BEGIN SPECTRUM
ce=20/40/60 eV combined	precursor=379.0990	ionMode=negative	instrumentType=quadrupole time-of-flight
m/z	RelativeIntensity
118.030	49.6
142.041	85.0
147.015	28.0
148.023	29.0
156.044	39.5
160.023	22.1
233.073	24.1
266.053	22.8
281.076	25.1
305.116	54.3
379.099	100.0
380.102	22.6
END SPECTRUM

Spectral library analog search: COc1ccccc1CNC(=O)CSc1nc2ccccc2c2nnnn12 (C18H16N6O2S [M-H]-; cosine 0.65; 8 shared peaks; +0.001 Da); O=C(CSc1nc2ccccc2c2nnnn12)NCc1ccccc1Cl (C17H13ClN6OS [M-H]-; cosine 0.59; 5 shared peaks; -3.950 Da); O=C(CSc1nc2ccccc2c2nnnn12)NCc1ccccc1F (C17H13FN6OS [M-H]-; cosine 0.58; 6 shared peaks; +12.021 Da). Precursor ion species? [M-H]-. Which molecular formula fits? C18H16N6O2S. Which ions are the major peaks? 160.023 C9H6NS-; 148.023 C8H6NS-; 147.015 C8H5NS-; 118.030 C7H4NO-. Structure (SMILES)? COc1ccc(CNC(=O)CSc2nc3ccccc3c3nnnn23)cc1.
